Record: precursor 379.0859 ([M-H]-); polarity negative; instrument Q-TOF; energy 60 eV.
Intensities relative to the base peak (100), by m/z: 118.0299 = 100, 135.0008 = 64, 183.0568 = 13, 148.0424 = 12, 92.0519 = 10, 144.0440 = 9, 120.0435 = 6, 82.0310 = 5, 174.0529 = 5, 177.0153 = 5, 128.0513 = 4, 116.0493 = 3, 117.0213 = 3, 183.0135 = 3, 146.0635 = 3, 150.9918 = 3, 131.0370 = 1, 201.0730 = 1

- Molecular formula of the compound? C21H17ClN2O3
- Identity: 5-(2-chlorophenyl)-N-[3-(cyclopropylcarbamoyl)phenyl]furan-2-carboxamide
- Propose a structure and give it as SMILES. c1cc(-c2ccccc2Cl)oc1C(=O)Nc1cccc(C(=O)NC2CC2)c1
